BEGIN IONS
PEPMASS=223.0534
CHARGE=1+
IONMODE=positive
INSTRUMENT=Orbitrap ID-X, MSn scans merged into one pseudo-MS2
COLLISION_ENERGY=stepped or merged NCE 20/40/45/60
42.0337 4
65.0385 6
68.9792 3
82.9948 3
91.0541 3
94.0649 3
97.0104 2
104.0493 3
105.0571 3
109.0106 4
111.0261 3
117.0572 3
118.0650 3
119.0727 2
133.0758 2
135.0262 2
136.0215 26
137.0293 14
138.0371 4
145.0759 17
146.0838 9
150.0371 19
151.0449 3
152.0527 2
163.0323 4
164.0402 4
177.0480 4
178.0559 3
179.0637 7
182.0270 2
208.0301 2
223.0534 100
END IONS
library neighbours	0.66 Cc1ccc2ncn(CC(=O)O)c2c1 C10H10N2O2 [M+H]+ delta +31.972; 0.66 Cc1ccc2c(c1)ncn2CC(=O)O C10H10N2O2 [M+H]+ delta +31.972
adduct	[M+H]+
candidate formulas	C10H10N2O2S (-0.8 ppm), C9H12ClFO3 (+1.0 ppm), C18H6 (-3.7 ppm), C7H8F2N2O4 (+4.1 ppm); 8 CHNOPSFCl formulas within 5 ppm
formula	C10H10N2O2S
fragments	179.0637 C9H11N2S+; 177.0480 C9H9N2S+; 164.0402 C8H8N2S+; 163.0323 C8H7N2S+; 109.0106 C6H5S+
neutral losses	CO2 (carbon dioxide) to 179.0637; CH2O2 (formic acid (or H2O + CO)) to 177.0480
smiles	Cc1cc(C(=O)O)sc1-c1cnn(C)c1
